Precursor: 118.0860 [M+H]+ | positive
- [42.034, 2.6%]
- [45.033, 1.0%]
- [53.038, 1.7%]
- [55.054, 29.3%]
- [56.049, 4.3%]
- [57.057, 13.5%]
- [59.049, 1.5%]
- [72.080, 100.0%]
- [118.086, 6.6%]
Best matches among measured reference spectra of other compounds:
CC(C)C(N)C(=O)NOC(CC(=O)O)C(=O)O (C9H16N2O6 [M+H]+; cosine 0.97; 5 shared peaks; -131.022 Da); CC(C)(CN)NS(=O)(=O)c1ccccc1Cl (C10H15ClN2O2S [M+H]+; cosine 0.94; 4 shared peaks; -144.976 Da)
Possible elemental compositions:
C5H11NO2 (-2.2 ppm)
Molecular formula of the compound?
C5H11NO2
Signature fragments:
72.080 = valine immonium
Any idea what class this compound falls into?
Amino acids, peptides, and analogues
State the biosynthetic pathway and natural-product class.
Amino acids and Peptides; Small peptides
Output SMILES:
OC(=O)C(N)C(C)C
Name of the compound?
L-valine
Producer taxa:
Caenorhabditis elegans, Pisum sativum, Solanum lycopersicum and 24 more
MS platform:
Orbitrap ID-X
Energy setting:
NCE 15/20/60 merged
